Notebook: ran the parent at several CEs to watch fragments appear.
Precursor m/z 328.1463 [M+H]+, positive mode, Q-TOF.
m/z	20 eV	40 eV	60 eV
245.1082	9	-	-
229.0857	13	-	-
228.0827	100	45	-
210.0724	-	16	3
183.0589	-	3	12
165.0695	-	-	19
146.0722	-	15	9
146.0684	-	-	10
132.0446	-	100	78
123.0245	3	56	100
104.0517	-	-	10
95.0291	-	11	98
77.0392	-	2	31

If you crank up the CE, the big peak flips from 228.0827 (C14H11FNO+) to 123.0245 (C7H4FO+).
Q: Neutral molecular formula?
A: C18H18FN3O2
Q: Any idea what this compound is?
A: N-(3-{[(cyclopropylcarbamoyl)amino]methyl}phenyl)-3-fluorobenzamide
Q: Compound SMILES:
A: O=C(Nc1cccc(CNC(=O)NC2CC2)c1)c1cccc(F)c1
